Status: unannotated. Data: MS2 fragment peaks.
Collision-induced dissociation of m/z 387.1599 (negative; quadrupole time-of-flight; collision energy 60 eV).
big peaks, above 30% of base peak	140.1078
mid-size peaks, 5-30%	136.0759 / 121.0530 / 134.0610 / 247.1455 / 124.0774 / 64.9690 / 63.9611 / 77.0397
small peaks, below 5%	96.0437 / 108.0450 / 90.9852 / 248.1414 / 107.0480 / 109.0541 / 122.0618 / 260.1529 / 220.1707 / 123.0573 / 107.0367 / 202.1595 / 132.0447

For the [M+HCOO]- case the neutral comes to 387.1599 - 44.9982 = 342.1617 Da.
53 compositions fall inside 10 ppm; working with C16H26N2O4S (+1.1 ppm; RDBE 5).
Reading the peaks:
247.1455 C14H19N2O2-, loss of C3H8O4S
140.1078 C8H14NO-, loss of C9H13NO5S
136.0759 C8H10NO-, loss of C9H17NO5S
134.0610 C8H8NO-, loss of C9H19NO5S
124.0774 C7H10NO-, loss of C10H17NO5S
121.0530 C7H7NO-, loss of C10H20NO5S
64.9690 HO2S-, loss of C17H26N2O4
We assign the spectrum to 2-(3-cyclopropyl-3-methylbutanoyl)-N-methyl-5,5-dioxo-5lambda6-thia-2-azaspiro[3.4]octane-8-carboxamide, formula C16H26N2O4S, SMILES CNC(=O)C1CCS(=O)(=O)C12CN(C(=O)CC(C)(C)C1CC1)C2.
